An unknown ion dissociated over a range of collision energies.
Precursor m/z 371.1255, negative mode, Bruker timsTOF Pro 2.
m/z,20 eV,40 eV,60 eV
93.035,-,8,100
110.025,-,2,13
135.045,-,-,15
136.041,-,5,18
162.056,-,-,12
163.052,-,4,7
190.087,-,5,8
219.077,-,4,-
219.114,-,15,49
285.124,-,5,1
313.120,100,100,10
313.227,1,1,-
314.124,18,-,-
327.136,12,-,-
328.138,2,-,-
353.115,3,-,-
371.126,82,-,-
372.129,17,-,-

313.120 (C17H17N2O4-) is most intense at low collision energy but is overtaken by 93.035 (C6H5O-) at high collision energy.
adduct	[M-H]-
fragments	327.136 C18H19N2O4-, 313.120 C17H17N2O4-, 219.114 C12H15N2O2-, 162.056 C9H8NO2-, 136.041 C7H6NO2-, 135.045 C8H7O2-, 110.025 C5H4NO2-, 93.035 C6H5O-
formula	C19H20N2O6
smiles	O=C(O)COc1cccc(C(=O)NC2CCN(C(=O)c3ccoc3)CC2)c1
